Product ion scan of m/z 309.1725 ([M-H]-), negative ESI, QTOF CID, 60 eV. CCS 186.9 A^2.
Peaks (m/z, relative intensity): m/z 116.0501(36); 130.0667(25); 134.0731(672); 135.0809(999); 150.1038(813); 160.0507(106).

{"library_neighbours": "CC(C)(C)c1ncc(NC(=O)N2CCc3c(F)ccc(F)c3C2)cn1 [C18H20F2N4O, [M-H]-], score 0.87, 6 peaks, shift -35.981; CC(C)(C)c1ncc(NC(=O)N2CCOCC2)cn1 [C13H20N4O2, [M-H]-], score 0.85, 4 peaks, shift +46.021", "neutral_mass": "310.1794", "candidate_formulas": "C18H22N4O (+1.3 ppm), C10H26N6O3S (+3.4 ppm), C16H27N2O2P (-4.0 ppm), C8H23FN10S (-4.6 ppm); 23 CHNOPSFCl formulas within 10 ppm", "formula": "C18H22N4O", "fragments": "160.0507 C8H6N3O-; 150.1038 C8H12N3-; 134.0731 C7H8N3-; 116.0501 C8H6N-", "smiles": "CC(C)(C)c1ncc(NC(=O)N2CCc3ccccc3C2)cn1"}
